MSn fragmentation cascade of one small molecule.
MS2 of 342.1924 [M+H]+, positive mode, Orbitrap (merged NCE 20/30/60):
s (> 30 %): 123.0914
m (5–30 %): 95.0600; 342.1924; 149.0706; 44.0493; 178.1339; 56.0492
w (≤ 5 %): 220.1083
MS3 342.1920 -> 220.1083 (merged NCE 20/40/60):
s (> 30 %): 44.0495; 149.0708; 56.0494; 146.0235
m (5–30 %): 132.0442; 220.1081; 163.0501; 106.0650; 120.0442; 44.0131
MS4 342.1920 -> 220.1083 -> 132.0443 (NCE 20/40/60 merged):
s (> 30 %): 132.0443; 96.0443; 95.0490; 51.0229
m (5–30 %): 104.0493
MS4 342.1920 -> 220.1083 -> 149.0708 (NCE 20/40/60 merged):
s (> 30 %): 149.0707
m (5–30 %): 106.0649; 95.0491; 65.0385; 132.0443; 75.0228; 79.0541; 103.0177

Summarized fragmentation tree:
C18H24N5O2+ -(C7H10N2)-> C11H14N3O2+ -(C3H8N2O)-> C8H6NO+
C18H24N5O2+ -(C7H10N2)-> C11H14N3O2+ -(C3H5NO)-> C8H9N2O+
Formula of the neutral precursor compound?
C18H23N5O2
Structure, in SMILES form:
CCn1cnc2c1CCN(C(C)C(=O)Nc1ccc(C(N)=O)cc1)C2
